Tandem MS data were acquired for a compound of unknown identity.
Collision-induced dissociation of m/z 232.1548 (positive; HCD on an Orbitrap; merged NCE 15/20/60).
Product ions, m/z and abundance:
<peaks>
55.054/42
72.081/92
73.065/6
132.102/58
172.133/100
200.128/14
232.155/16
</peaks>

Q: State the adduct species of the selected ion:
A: [M+H]+
Q: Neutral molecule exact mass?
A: 231.1471
Q: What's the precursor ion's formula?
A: C11H22NO4+
Q: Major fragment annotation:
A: 200.128 C10H18NO3+; 172.133 C9H18NO2+; 132.102 C6H14NO2+; 73.065 C4H9O+; 72.081 C4H10N+; 55.054 C4H7+
Q: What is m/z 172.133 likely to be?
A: C9H18NO2+
Q: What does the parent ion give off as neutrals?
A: CH4O (methanol) to 200.128
Q: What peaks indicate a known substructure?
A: 72.081 = valine immonium
Q: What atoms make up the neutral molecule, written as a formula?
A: C11H21NO4
Q: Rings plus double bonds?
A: 2
Q: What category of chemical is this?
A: Amino acids, peptides, and analogues
Q: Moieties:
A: ester, amide, alcohol, methoxy
Q: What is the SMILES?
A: O(C)C(=O)C(NC(=O)C(O)C(C)C)C(C)C
